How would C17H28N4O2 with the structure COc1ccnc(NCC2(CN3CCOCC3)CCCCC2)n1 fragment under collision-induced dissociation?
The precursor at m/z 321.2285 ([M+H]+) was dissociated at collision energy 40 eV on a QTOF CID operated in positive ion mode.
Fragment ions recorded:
tall (above 30% of base peak)	138.067 234.161
medium (5-30%)	100.076 109.040 109.102 126.067 196.170
short (below 5%)	67.055 321.230
